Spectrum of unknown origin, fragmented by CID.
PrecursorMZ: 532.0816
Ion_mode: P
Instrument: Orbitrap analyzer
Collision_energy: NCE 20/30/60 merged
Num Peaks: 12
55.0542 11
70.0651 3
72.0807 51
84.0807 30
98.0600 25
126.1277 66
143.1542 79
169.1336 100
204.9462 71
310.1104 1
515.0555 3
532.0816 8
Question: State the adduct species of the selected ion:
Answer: [M+H]+
Question: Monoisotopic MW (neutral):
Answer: 531.0751
Question: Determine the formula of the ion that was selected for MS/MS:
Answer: C20H25BrF2N5O3S+
Question: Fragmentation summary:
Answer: 204.9462 C7H4BrF2+, 169.1336 C9H17N2O+, 143.1542 C8H19N2+, 126.1277 C8H16N+, 72.0807 C4H10N+
Question: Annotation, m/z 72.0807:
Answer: C4H10N+
Question: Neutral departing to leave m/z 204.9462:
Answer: C13H21N5O3S
Question: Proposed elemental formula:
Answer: C20H24BrF2N5O3S
Question: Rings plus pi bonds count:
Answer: 10
Question: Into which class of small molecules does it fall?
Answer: Azoles / Thiazoles
Question: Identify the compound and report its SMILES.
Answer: NC(=O)c1c(OCc2c(F)cc(Br)cc2F)nsc1NC(=O)NCCCCN1CCCC1
